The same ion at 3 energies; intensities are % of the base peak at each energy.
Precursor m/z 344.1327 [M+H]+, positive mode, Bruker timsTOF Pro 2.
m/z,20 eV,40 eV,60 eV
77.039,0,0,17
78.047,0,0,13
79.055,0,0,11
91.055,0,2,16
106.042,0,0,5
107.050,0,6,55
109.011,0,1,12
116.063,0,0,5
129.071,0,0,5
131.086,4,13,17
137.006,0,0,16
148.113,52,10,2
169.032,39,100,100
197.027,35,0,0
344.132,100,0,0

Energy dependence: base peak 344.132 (C19H22NO3S+) at low CE -> 169.032 (C8H9O2S+) at high CE.
Fragments: 197.027 C9H9O3S+, 169.032 C8H9O2S+, 148.113 C10H14N+, 137.006 C7H5OS+, 131.086 C10H11+, 109.011 C6H5S+, 91.055 C7H7+, 79.055 C6H7+
Formula: C19H21NO3S
Smiles: c12ccccc1CCN(C(=O)Cc1ccccc1S(C)(=O)=O)C2C
